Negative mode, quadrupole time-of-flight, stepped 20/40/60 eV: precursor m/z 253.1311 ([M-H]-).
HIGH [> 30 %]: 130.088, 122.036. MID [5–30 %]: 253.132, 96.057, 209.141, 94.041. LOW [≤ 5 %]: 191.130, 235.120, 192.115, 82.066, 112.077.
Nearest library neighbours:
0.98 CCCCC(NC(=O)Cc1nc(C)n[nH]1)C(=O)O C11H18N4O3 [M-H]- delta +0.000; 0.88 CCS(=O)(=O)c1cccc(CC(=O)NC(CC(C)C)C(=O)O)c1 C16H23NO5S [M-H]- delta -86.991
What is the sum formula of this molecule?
C11H18N4O3
Structural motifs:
carboxylic acid; amide
Molecular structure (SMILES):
Cc1n[nH]c(CC(=O)NC(CC(C)C)C(=O)O)n1
